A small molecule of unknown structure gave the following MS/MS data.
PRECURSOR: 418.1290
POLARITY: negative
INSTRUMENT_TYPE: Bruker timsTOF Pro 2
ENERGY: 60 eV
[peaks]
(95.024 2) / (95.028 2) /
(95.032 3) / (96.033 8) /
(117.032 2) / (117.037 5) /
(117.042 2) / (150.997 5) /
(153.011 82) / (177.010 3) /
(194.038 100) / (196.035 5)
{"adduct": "[M+HCOO]-", "neutral_mass": "373.1306", "precursor_ion": "C19H21ClN5O4-", "fragments": "194.038 C10H9ClNO-; 153.011 C8H6ClO-; 150.997 C8H4ClO-", "formula": "C18H20ClN5O2", "rdbe": "11", "groups": "urea, benzene ring, furan, aryl chloride", "smiles": "CC(NC(=O)NC(C)c1nnc2n1CCC2)c1cc2cc(Cl)ccc2o1", "name": "1-[1-(5-chloro-1-benzofuran-2-yl)ethyl]-3-(1-{5H,6H,7H-pyrrolo[2,1-c][1,2,4]triazol-3-yl}ethyl)urea"}
